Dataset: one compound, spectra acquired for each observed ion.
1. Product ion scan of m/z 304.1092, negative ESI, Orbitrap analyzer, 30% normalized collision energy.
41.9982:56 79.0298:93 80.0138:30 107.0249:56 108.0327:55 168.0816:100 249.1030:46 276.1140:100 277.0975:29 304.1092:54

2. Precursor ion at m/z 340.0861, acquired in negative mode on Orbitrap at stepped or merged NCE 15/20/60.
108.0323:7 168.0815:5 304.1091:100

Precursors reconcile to 305.1165 from 304.1092 as [M-H]-; 305.1167 from 340.0861 as [M+Cl]-.
{"formula": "C18H15N3O2", "fragments": "from the [M-H]- precursor, 276.1140 C17H14N3O-, 168.0816 C12H10N-, 107.0249 C5H3N2O-, 79.0298 C4H3N2-, 41.9982 CNO-", "smiles": "c1cocc1C=NNC(=O)c1cc(C2CC2)nc2ccccc12"}
